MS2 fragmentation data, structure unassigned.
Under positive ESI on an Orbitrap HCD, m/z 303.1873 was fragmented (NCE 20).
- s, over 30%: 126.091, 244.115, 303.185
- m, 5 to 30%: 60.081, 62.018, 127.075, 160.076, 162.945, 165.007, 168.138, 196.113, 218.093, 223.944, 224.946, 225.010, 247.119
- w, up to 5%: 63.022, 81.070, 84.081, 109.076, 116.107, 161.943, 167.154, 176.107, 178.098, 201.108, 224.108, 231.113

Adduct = [M+H]+
Formula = C15H24F2N2O2
Groups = amide
Smiles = CC(C)NC(=O)C1CCCC(NC(=O)C2C(C)C2(F)F)C1
